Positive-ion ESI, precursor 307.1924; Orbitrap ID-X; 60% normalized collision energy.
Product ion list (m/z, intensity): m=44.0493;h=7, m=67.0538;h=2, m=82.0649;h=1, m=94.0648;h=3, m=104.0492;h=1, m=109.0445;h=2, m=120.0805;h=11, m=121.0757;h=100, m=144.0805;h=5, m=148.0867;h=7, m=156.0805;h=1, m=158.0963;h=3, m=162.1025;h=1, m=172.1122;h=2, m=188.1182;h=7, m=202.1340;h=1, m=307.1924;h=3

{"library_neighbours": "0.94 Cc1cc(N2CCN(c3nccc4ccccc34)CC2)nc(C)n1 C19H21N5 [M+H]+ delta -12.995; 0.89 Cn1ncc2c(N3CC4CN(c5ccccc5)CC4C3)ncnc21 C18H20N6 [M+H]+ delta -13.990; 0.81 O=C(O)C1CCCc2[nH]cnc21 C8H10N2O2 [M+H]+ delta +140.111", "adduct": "[M+H]+", "neutral_mass": "306.1844", "formula": "C19H22N4", "rdbe": "11", "smiles": "c1ccc(N2CC3CN(c4cc(C5CC5)ncn4)CC3C2)cc1"}
